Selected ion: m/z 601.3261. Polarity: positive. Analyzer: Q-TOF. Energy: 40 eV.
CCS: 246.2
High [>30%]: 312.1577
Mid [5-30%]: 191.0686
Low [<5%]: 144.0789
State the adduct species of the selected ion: [2M+Na]+
Empirical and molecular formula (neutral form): C17H23NO3
Ring/double-bond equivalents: 7
Canonical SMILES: CCc1cccc(NC(=O)CC2(C(=O)O)CCCCC2)c1
